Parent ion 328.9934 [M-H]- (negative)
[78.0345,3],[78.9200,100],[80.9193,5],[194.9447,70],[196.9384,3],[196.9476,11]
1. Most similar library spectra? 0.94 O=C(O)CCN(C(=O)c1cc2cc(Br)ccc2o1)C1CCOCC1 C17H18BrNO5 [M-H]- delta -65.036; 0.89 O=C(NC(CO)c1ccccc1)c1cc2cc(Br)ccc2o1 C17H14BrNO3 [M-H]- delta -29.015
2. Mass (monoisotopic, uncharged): 330.0004
3. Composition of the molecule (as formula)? C15H11BrN2O2
4. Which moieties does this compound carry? amide; benzene ring; pyridine; furan; aryl bromide
5. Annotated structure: c1cnccc1CNC(=O)c1cc2cc(Br)ccc2o1
6. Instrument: Bruker timsTOF Pro 2
7. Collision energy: 40 eV
8. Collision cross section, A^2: 172.3
